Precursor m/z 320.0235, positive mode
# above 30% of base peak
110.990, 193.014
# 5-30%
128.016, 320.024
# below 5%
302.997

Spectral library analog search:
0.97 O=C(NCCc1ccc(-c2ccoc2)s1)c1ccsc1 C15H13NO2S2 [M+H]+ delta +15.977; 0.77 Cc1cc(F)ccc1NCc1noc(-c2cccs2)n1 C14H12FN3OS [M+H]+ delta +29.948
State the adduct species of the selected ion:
[M+H]+
Deduce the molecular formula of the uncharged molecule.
C15H13NOS3
Proposed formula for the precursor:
C15H14NOS3+
What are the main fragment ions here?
193.014 C10H9S2+; 128.016 C5H6NOS+; 110.990 C5H3OS+
Q: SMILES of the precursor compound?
O=C(NCCc1ccc(-c2cccs2)s1)c1cccs1
Which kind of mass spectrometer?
Orbitrap ID-X
Collision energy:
20% (normalized)
